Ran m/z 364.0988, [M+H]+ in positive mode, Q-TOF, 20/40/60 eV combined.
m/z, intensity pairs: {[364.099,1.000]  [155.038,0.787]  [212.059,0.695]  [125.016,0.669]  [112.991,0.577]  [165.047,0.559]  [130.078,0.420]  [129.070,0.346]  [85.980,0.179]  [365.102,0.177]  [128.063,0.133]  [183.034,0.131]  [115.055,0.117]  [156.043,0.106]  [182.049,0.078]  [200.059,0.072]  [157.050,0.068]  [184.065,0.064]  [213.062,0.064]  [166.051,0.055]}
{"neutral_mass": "363.0905", "formula": "C18H19Cl2N3O", "rdbe": "10", "groups": "amide, benzene ring, pyrimidine, aryl chloride", "smiles": "CC(C)c1ncc(Cl)c(C(=O)N2CC(Cc3ccccc3Cl)C2)n1"}
